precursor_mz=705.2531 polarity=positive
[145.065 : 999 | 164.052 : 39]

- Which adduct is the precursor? [2M+H]+
- Neutral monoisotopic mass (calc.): 352.1223
- Empirical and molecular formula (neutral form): C20H17FN2O3
- Give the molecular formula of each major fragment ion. 145.065 C10H9O+
- Top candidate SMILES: CC(NC(=O)C1CC(=O)Nc2cc(F)ccc21)c1cc2ccccc2o1
- Which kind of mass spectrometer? Bruker timsTOF Pro 2
- Collision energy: 60 eV
- CCS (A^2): 247.1
